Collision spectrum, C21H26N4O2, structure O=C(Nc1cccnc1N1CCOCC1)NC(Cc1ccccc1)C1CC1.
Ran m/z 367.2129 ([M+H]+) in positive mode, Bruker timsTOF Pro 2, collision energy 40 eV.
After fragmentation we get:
91.0551 53 C7H7+
93.0456 2 C5H5N2+
120.0564 12 C6H6N3+
134.0714 9 C7H8N3+
135.0795 8
136.0878 35 C7H10N3+
145.1021 4 C11H13+
162.0669 55 C8H8N3O+
162.1033 2 C9H12N3+
178.0980 5 C9H12N3O+
180.1140 100 C9H14N3O+
206.0932 72 C10H12N3O2+
